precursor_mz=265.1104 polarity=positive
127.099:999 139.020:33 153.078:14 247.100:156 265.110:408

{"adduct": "[M+H]+", "formula": "C12H13FN4O2", "precursor_ion": "C12H14FN4O2+", "fragments": "247.100 C12H12FN4O+; 139.020 C7H4FO2+; 127.099 C5H11N4+", "smiles": "CC(C)c1nnc(NC(=O)c2cc(F)ccc2O)[nH]1", "instrument": "Bruker timsTOF Pro 2", "collision_energy": "20 eV", "ccs": "160.8"}
